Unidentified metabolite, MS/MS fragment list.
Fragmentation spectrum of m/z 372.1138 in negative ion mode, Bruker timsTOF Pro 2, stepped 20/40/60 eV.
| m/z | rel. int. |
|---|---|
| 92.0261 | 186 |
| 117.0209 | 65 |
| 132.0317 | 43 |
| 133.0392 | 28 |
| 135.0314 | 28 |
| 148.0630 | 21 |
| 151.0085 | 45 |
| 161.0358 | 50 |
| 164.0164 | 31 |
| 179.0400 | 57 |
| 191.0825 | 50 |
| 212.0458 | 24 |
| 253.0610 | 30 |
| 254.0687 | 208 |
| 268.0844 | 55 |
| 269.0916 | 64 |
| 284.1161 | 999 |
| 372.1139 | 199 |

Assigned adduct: [M-H]-. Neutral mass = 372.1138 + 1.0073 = 373.1211 Da.
Mass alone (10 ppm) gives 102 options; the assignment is C17H19N5O3S, error +0.6 ppm, RDBE 11.
What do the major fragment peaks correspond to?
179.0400 C7H7N4S-, loss of C10H11NO3
151.0085 C5H3N4S-, loss of C12H15NO3
117.0209 C5HN4-, loss of C12H17NO3S
92.0261 C4H2N3-, loss of C13H16N2O3S
ID: COc1ccc(CNC(=O)C(C)Sc2ncc(C#N)c(N)n2)cc1OC  FORMULA: C17H19N5O3S
